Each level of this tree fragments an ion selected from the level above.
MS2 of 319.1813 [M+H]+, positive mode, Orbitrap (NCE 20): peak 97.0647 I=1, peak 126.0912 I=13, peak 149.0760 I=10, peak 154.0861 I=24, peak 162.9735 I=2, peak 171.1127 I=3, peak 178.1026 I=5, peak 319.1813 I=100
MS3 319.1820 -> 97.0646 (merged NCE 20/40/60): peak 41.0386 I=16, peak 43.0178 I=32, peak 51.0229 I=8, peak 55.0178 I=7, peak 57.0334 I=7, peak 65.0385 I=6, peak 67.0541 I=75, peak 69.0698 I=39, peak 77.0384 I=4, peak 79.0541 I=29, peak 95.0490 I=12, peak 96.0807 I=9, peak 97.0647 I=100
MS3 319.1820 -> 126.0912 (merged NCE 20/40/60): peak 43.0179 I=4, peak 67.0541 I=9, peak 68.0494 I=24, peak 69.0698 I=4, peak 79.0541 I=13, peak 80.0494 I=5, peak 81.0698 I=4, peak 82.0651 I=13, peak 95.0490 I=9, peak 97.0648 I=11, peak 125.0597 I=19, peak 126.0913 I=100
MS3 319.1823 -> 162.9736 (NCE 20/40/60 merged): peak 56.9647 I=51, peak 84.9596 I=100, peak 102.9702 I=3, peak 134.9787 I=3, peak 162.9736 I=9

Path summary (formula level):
C18H24FN2O2+ -(C12H15FN2O)-> C6H9O+
C18H24FN2O2+ -(C11H12FNO)-> C7H12NO+
1. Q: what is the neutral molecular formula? C18H23FN2O2
2. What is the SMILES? O=C(NCC1(c2ccc(F)cc2)CC1)C12CNCC1CCOC2
